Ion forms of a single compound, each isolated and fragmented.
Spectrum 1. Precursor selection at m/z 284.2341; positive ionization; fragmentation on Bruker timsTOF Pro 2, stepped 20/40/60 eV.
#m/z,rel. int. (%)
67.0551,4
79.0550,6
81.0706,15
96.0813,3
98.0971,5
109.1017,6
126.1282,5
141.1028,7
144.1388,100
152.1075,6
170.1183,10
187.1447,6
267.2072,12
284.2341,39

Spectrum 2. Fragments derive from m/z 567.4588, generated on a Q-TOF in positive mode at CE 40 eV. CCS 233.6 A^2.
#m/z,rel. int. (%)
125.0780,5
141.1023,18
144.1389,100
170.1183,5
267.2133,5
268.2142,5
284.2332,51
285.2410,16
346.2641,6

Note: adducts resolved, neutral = 283.2268 from 284.2341 as [M+H]+; 283.2258 from 567.4588 as [2M+H]+.
{"formula": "C15H29N3O2", "fragments": "from the [M+H]+ precursor, 267.2072 C15H27N2O2+; 170.1183 C9H16NO2+; 144.1388 C8H18NO+; 141.1028 C7H13N2O+; 81.0706 C6H9+", "smiles": "NCC1CCC(NC(=O)N2CCCC(CCO)CC2)C1"}
